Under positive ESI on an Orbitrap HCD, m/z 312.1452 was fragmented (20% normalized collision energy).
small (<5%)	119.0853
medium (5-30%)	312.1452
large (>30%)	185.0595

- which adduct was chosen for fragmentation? [M+H]+
- Formula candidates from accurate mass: C12H22FNO7 (-0.3 ppm), C16H17N5O2 (-1.0 ppm), C15H21NO6 (+3.3 ppm), C13H23F2NO3S (+4.0 ppm); 14 CHNOPSFCl formulas within 5 ppm
- Which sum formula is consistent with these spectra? C16H17N5O2
- Interpreted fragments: 185.0595 C12H9O2+
- SMILES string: CCCn1nnc(NC(=O)c2cc3ccccc3cc2OC)n1
